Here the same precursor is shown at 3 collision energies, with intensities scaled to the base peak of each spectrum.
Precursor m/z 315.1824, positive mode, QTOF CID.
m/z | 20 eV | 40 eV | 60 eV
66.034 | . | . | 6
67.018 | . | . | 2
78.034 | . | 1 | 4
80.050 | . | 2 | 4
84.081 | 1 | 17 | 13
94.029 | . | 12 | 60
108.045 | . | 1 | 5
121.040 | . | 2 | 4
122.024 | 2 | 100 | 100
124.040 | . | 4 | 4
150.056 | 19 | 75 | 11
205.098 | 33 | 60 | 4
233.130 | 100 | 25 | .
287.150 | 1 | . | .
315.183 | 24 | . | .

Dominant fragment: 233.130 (C13H17N2O2+) at low energy, 122.024 (C6H4NO2+) at high energy.
Adduct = [M+H]+
Fragments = 233.130 C13H17N2O2+; 205.098 C11H13N2O2+; 150.056 C8H8NO2+; 122.024 C6H4NO2+; 94.029 C5H4NO+; 84.081 C5H10N+
Formula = C17H22N4O2
Smiles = CCOc1ncccc1C(=O)N1CCCC1Cn1cc(C)cn1
